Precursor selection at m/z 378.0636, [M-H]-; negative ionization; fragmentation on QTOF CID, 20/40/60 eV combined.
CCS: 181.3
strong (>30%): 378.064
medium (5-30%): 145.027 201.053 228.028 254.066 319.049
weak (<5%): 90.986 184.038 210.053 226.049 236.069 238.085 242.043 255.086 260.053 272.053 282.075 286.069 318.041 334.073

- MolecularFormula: C15H16F3NO5S
- Parent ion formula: C15H15F3NO5S-
- Assigned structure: C(=O)(OC)C1(NC(=O)c2ccc(C(F)(F)F)cc2)CCS(=O)(=O)CC1
